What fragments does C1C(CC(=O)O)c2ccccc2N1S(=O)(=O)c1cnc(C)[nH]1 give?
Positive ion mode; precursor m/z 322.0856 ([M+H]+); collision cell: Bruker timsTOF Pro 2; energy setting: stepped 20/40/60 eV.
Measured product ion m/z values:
m/e | 91.0547 | 117.0576 | 118.0655 | 130.0656 | 176.0706 | 177.0789 | 262.0648 | 322.0861
Int. | 10 | 26 | 100 | 5 | 3 | 56 | 8 | 20
ion | C7H7+ | C8H7N+ | C8H8N+ | C9H8N+ | C10H10NO2+ | C10H11NO2+ | C12H12N3O2S+ | C14H16N3O4S+
